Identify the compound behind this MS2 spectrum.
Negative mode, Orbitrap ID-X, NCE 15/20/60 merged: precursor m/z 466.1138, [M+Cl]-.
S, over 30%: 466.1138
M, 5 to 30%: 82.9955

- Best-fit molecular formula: C20H25N5O2S2
- Deduced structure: c1(S(=O)(=O)N2CCCC3(C2)Nc2cccnc2N=C3NC2CCCC2)cccs1
- Compound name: (Chimeric precursor selection)
